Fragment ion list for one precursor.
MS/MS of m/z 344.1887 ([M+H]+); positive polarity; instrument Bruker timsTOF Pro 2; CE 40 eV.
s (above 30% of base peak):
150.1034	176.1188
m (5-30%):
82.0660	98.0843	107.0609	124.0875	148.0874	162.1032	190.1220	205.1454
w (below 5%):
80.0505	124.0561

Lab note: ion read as [M+H]+, so M = 344.1887 - 1.0073 = 343.1814 Da.
10 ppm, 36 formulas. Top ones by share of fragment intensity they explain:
C15H23F2N5O2 -1.6 ppm, 100%
C18H22FN5O +1.7 ppm, 100%
C13H25N7O2S +6.9 ppm, 100%
No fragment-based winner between C18H22FN5O and C15H23F2N5O2; C18H22FN5O is assigned (+1.7 ppm, RDBE 10).
Which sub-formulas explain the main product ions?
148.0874 C8H10N3+, loss of C10H13FN2O
124.0561 C7H7FN+, loss of C11H16N4O
107.0609 C6H7N2+, loss of C12H16FN3O
98.0843 C5H10N2+, loss of C13H13FN3O
82.0660 C5H8N+, loss of C13H15FN4O
Substructures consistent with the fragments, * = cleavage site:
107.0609 *c1nc(C)cnc1C
98.0843 *CN1CCN(*)CC1
The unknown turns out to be 2-[4-(3,6-dimethylpyrazin-2-yl)piperazin-1-yl]-N-(2-fluorophenyl)acetamide; its formula is C18H22FN5O and its SMILES is Cc1cnc(C)c(N2CCN(CC(=O)Nc3ccccc3F)CC2)n1.
